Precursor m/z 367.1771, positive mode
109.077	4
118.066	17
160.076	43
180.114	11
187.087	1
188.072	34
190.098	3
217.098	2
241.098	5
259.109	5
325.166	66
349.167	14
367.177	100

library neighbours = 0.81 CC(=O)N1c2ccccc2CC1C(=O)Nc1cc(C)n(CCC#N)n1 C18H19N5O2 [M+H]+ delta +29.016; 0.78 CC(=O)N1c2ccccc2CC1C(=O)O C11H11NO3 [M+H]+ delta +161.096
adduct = [M+H]+
candidate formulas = C20H22N4O3 (+1.7 ppm), C18H24F2N4S (+2.3 ppm), C15H28F2N4S2 (-6.9 ppm), C17H23F5N2O (-8.8 ppm); 65 CHNOPSFCl formulas within 10 ppm
formula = C20H22N4O3
precursor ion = C20H23N4O3+
fragments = 325.166 C18H21N4O2+; 188.072 C11H10NO2+; 160.076 C10H10NO+
groups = amide, benzene ring, pyridine
smiles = CC(=O)N1c2ccccc2CC1C(=O)NCCC(=O)NCc1cccnc1
instrument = Bruker timsTOF Pro 2
collision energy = 20 eV
ccs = 181.4
